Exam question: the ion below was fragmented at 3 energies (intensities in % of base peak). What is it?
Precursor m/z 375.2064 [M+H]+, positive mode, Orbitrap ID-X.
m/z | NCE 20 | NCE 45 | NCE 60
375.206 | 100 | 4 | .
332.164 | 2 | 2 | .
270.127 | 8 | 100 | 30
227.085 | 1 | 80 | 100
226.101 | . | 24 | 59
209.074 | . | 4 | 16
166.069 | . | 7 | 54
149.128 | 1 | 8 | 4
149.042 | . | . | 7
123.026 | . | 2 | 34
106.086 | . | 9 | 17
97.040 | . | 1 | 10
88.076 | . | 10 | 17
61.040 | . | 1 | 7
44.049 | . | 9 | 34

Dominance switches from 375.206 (C16H31N4O4S+) to 227.085 (C10H15N2O2S+) across the collision energy range.
- Main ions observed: 270.127 C12H20N3O2S+; 227.085 C10H15N2O2S+; 226.101 C10H16N3OS+; 209.074 C10H13N2OS+; 166.069 C9H12NS+; 123.026 C7H7S+; 106.086 C4H12NO2+; 88.076 C4H10NO+
- Best-fit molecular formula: C16H30N4O4S
- Structural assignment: NCCOCCOCCNC(=O)CCCCC1SCC2NC(=O)NC21
